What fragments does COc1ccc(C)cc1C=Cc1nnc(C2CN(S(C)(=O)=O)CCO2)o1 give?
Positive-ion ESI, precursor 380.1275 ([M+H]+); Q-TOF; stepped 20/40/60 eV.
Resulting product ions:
72.0448 → 10.6 "C3H6NO+"
84.0448 → 20.0 "C4H6NO+"
91.0547 → 3.4 "C7H7+"
117.0701 → 2.1 "C9H9+"
119.0860 → 5.0 "C9H11+"
130.0654 → 3.4
132.0574 → 9.8
142.0656 → 4.4
150.0225 → 18.3 "C4H8NO3S+"
159.0683 → 3.9
160.0525 → 9.2 "C5H10N3OS+"
164.0382 → 3.0 "C5H10NO3S+"
172.0764 → 3.3
173.0819 → 2.1
175.0760 → 23.9
217.0971 → 4.1 "C12H13N2O2+"
243.1131 → 2.6 "C14H15N2O2+"
270.1242 → 25.0 "C15H16N3O2+"
301.1421 → 2.4 "C16H19N3O3+"
380.1284 → 100.0 "C17H22N3O5S+"
Collision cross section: 189.3
